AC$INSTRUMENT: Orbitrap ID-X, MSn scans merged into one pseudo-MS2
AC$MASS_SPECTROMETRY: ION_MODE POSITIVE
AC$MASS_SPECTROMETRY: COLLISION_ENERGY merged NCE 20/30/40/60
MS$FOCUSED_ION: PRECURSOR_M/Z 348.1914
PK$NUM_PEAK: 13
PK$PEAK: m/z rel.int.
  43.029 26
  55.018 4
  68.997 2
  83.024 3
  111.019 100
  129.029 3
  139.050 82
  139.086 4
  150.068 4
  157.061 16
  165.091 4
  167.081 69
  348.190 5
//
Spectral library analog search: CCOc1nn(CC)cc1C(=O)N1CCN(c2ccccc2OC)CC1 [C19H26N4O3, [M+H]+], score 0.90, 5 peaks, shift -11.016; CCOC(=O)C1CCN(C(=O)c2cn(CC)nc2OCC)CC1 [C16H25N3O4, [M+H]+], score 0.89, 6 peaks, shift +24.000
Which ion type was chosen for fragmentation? [M+H]+
Determine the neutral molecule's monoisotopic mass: 347.1845
Proposed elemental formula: C18H25N3O4
Any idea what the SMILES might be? CCOc1nn(CC)cc1C(=O)NCCc1ccc(OC)c(OC)c1
